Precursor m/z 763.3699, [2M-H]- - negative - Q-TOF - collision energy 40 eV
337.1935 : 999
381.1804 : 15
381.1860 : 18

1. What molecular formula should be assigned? C22H26N2O4
2. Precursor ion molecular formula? C44H51N4O8-
3. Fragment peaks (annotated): 337.1935 C21H25N2O2-
4. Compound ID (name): (2R)-2-({4-[(2,6-dimethylmorpholin-4-yl)methyl]phenyl}formamido)-2-phenylacetic acid
5. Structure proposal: CC1CN(Cc2ccc(C(=O)NC(C(=O)O)c3ccccc3)cc2)CC(C)O1
